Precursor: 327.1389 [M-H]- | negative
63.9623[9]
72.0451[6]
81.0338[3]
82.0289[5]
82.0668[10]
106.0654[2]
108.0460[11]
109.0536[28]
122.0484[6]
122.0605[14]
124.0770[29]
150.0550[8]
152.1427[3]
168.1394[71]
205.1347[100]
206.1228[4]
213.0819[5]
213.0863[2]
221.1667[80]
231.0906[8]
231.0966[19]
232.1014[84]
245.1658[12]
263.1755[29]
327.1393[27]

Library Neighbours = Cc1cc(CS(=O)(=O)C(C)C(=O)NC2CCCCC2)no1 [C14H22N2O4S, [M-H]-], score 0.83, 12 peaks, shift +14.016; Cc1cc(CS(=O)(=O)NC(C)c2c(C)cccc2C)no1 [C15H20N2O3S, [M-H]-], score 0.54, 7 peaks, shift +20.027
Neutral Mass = 328.1457
Formula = C15H24N2O4S
Fragments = 232.1014 C10H18NO3S-, 168.1394 C10H18NO-, 124.0770 C7H10NO-, 109.0536 C6H7NO-, 82.0668 C5H8N-
Smiles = Cc1cc(CS(=O)(=O)C(C)C(=O)NCC2CCCCC2)no1
Name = N-(cyclohexylmethyl)-2-[(5-methyl-1,2-oxazol-3-yl)methanesulfonyl]propanamide
Instrument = Bruker timsTOF Pro 2
Collision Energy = stepped 20/40/60 eV
Ccs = 178.9
